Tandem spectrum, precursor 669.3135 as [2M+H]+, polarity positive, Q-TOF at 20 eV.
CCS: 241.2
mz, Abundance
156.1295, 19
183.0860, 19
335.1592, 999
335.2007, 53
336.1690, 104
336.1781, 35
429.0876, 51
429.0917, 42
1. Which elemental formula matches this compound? C17H22N2O5
2. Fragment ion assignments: 335.1592 C17H23N2O5+
